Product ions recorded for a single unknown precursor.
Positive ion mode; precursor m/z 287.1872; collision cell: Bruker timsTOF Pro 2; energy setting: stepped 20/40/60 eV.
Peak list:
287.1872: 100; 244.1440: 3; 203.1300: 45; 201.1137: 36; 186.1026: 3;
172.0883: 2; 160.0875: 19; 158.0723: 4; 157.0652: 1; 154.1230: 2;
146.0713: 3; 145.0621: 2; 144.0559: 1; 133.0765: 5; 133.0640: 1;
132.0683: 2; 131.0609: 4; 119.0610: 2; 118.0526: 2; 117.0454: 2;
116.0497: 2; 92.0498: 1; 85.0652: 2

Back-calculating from [M+H]+, 287.1872 - 1.0073 yields a neutral mass of 286.1799 Da.
The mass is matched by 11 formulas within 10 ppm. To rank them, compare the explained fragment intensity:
C16H22N4O +2.0 ppm, 98%
C9H19FN10 +7.4 ppm, 71%
C14H27N2O2P -3.8 ppm, 39%
Of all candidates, C16H22N4O explains the product ions best (+2.0 ppm, RDBE 8).
Fragments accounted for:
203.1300 C11H15N4+, loss of C5H8O
201.1137 C11H13N4+, loss of C5H10O
160.0875 C9H10N3+, loss of C7H13NO
158.0723 C9H8N3+, loss of C7H15NO
146.0713 C8H8N3+, loss of C8H15NO
133.0765 C8H9N2+, loss of C8H14N2O
131.0609 C8H7N2+, loss of C8H16N2O
Best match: 1-[4-(1H-indazol-4-yl)piperazin-1-yl]-2,2-dimethylpropan-1-one (C16H22N4O), SMILES CC(C)(C)C(=O)N1CCN(c2cccc3[nH]ncc23)CC1
